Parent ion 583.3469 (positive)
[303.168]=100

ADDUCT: [2M+Na]+
FORMULA: C15H24N2O3
PRECURSOR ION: C30H48N4NaO6+
FRAGMENTS: 303.168 C15H24N2NaO3+
INSTRUMENT: Bruker timsTOF Pro 2
COLLISION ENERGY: stepped 20/40/60 eV
CCS: 256.5
